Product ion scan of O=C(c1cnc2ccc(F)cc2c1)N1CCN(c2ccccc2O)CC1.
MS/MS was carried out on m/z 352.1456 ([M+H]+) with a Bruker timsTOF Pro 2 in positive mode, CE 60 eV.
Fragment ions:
99.024 (3), 119.030 (9), 126.034 (12, C9H4N+), 146.041 (100, C9H5FN+), 148.057 (4, C9H7FN+), 154.041 (6), 174.035 (5, C10H5FNO+), 176.051 (3, C10H7FNO+)
CCS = 190.2
